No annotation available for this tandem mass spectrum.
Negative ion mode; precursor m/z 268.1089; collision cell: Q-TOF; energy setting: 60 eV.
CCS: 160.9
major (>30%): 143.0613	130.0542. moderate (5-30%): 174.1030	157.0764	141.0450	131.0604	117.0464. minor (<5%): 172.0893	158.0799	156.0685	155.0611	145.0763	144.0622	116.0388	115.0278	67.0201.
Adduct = [M-H]-
Formula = C15H15N3O2
Smiles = O=C(NCCCc1nc2ccccc2[nH]1)c1ccoc1
